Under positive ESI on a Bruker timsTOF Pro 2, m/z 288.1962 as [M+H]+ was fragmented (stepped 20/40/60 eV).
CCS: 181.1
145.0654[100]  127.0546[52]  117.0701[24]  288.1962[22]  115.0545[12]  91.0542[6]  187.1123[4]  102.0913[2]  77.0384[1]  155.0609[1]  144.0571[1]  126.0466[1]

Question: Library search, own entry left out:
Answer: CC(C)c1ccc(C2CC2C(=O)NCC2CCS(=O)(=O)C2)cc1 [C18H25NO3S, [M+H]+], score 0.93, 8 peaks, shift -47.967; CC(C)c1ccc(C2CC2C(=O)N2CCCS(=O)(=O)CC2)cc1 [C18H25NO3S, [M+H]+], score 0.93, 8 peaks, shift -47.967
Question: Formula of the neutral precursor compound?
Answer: C18H25NO2
Question: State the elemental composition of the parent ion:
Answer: C18H26NO2+
Question: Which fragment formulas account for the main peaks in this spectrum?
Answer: 145.0654 C10H9O+; 127.0546 C10H7+; 117.0701 C9H9+; 115.0545 C9H7+; 91.0542 C7H7+
Question: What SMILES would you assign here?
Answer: CC(C)c1ccc(C2CC2C(=O)NCC2CCOC2)cc1
Question: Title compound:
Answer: N-[(oxolan-3-yl)methyl]-2-[4-(propan-2-yl)phenyl]cyclopropane-1-carboxamide
